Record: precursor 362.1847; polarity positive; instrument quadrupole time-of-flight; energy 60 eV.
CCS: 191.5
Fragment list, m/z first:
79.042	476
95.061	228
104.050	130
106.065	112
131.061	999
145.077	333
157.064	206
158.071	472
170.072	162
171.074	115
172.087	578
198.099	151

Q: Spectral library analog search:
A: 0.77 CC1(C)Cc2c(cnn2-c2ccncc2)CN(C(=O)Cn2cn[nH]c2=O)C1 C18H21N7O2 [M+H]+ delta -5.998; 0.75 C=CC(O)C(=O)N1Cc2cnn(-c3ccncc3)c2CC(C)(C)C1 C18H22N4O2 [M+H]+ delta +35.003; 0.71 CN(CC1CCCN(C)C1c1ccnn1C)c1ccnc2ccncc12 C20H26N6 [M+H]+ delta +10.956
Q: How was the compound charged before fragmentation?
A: [M+H]+
Q: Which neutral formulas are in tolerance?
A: C15H20FN9O (-0.2 ppm), C18H19N9 (+3.0 ppm), C16H29Cl2N5 (-7.1 ppm), C14H27ClF3N3O2 (+8.4 ppm), C21H28ClNO2 (-9.5 ppm); 55 CHNOPSFCl formulas within 10 ppm
Q: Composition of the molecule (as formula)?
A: C18H19N9
Q: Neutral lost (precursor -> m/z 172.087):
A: C8H10N6
Q: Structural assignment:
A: n1nc2c(N3Cc4cnn(-c5ccncc5)c4CC(C)(C)C3)nccn2n1
